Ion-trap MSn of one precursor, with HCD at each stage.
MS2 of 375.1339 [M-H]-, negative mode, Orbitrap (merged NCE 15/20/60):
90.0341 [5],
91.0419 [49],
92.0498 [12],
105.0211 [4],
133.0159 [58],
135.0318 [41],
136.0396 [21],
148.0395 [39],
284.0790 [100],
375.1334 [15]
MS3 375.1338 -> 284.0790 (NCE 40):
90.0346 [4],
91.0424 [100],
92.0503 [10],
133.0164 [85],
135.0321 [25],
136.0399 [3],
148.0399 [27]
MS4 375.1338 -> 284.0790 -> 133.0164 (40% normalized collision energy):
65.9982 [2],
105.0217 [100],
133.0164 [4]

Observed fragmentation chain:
C22H19N2O4- -(C7H7)-> C15H12N2O4-
- Candidate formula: C22H20N2O4
- Proposed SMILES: COc1cccc(C=NNc2ccccc2C(=O)O)c1OCc1ccccc1
